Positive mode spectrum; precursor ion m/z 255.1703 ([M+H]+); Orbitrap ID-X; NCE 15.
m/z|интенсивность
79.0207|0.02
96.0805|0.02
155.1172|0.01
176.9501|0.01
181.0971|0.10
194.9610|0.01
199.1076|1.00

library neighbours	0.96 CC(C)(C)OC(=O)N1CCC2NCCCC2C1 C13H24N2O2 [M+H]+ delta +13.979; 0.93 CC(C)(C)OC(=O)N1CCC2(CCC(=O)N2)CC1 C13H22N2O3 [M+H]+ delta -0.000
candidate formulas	C13H22N2O3 (-0.1 ppm), C11H24F2N2S (+0.8 ppm), C8H23ClN6O (+3.3 ppm), C7H23N6O2P (+4.0 ppm), C10H23FN2O4 (-4.6 ppm)
formula	C13H22N2O3
fragments	199.1076 C9H15N2O3+, 181.0971 C9H13N2O2+
neutral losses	C4H8 (butene) to 199.1076
smiles	C(=O)(OC(C)(C)C)N1CCCC2(CCC(=O)N2)C1
